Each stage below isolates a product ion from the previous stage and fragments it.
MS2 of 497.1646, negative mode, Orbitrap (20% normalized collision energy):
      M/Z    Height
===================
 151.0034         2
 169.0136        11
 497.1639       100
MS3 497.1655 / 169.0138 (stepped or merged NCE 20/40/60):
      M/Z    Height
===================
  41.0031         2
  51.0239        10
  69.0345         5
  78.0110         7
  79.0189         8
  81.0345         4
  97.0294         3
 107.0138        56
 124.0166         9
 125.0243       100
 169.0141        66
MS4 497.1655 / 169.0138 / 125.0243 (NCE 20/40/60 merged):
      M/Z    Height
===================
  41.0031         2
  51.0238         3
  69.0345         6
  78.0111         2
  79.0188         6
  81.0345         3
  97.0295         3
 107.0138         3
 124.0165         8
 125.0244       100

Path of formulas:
C23H29O12-, minus C16H24O7 gives C7H5O5-, minus CO2 gives C6H5O3-
adduct: [M-H]-
formula: C23H30O12
class: Lipids and lipid-like molecules / Saccharolipids
smiles: CC(C)(O)C1CC=C(C(=O)OCC2OC(Oc3c(O)cc(C(=O)O)cc3O)C(O)C(O)C2O)CC1
main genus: Eucalyptus
